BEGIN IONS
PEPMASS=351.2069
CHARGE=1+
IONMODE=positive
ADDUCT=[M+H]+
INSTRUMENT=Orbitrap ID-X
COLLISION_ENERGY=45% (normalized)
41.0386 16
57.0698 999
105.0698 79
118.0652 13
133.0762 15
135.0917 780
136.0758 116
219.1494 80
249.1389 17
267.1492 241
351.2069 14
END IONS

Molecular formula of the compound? C22H26N2O2
Assigned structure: Cc1cccc(CC(=O)Nc2ccc3c(c2)N(C(=O)C(C)(C)C)CC3)c1
